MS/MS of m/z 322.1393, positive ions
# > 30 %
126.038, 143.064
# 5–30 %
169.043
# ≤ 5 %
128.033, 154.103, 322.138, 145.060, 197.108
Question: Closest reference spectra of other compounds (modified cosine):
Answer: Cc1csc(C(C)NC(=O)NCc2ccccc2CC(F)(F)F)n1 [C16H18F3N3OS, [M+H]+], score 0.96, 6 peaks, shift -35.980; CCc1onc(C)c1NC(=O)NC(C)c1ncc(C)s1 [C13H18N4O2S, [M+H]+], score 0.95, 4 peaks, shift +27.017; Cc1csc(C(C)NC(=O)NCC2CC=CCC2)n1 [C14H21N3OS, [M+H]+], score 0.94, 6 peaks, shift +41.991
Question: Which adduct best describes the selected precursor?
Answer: [M+H]+
Question: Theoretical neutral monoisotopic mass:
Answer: 321.1311
Question: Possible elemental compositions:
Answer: C16H20FN3OS (+2.8 ppm), C19H19N3S (+6.4 ppm), C11H15N9O3 (+7.0 ppm); 42 CHNOPSFCl formulas within 10 ppm
Question: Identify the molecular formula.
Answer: C16H20FN3OS
Question: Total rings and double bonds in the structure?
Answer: 8
Question: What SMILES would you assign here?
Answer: Cc1nc(C(C)NC(=O)NCCCc2cccc(F)c2)cs1
Question: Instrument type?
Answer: Bruker timsTOF Pro 2
Question: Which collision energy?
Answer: 20 eV
Question: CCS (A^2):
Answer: 168.8
